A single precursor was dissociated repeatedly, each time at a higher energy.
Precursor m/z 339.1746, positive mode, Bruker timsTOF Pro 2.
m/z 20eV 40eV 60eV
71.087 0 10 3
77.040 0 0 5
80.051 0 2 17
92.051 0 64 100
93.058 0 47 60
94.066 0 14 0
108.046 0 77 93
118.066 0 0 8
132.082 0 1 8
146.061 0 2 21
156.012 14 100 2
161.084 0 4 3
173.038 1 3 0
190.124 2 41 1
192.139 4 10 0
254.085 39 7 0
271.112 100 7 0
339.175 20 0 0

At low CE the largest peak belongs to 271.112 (C12H19N2O3S+); by high CE, 92.051 (C6H6N+) is largest.
{"adduct": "[M+H]+", "fragments": "271.112 C12H19N2O3S+; 254.085 C12H16NO3S+; 192.139 C12H18NO+; 190.124 C12H16NO+; 156.012 C6H6NO2S+; 94.066 C6H8N+; 93.058 C6H7N+; 92.051 C6H6N+", "formula": "C17H26N2O3S", "name": "N-[4-(cyclopentylsulfamoyl)phenyl]-2-ethylbutanamide", "smiles": "CCC(CC)C(=O)Nc1ccc(S(=O)(=O)NC2CCCC2)cc1"}
